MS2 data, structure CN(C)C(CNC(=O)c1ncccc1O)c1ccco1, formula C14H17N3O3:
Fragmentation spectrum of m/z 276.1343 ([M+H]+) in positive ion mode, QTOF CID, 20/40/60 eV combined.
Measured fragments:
[66.034, 4]
[81.034, 5]
[82.065, 12]
[94.029, 61]
[110.060, 49]
[122.024, 20]
[185.071, 4]
[213.067, 12]
[214.059, 5]
[231.077, 100]
CCS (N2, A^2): 161.2
